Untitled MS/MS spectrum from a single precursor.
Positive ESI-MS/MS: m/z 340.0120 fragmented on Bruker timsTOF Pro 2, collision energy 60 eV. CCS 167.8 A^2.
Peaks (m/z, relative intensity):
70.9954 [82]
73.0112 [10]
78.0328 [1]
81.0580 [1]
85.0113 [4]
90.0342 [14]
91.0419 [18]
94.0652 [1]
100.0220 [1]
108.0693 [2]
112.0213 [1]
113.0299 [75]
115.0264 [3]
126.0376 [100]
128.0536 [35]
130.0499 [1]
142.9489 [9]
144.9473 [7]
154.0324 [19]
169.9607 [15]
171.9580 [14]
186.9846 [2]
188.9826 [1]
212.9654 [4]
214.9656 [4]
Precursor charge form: [M+H]+. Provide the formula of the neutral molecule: C13H14BrN3OS. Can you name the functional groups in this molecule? amide; pyridine; thiazole; aryl bromide. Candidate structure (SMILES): Cc1cnc(NC(=O)c2sc(CC)nc2C)c(Br)c1.
